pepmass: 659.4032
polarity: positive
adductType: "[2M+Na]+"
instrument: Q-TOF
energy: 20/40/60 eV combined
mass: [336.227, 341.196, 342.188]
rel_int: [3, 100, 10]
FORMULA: C17H26N4O2
FRAGMENTS: 341.196 C17H26N4NaO2+
